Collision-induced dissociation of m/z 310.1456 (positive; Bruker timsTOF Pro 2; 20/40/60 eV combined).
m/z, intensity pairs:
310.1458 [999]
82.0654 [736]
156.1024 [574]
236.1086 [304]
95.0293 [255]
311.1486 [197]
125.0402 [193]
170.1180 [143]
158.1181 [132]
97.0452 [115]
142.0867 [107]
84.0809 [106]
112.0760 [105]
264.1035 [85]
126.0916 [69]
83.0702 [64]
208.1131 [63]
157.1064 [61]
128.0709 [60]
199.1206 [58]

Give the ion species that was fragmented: [M+H]+. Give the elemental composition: C16H20FNO4. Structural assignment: c1cc(F)ccc1OCC(=O)N1CCC(C(=O)OCC)CC1.
